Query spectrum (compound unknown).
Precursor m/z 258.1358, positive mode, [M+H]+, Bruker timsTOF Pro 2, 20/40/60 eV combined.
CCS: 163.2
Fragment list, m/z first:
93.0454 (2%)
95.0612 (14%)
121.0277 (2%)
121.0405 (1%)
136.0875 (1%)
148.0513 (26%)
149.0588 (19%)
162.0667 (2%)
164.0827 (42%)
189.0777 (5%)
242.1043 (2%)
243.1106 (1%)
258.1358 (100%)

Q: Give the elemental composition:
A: C13H15N5O
Q: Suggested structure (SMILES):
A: Cc1cnc(C(=O)Nc2cnc(C(C)C)nc2)cn1
Q: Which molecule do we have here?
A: 5-methyl-N-[2-(propan-2-yl)pyrimidin-5-yl]pyrazine-2-carboxamide
